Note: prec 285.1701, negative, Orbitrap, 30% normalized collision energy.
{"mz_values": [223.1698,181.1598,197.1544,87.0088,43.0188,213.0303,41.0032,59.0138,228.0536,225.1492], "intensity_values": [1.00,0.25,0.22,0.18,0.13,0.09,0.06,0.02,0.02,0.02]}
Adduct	[M-H]-
Formula	C15H26O5
Smiles	C=CCCCCCCCCC(C(=O)O)C(O)CC(=O)O
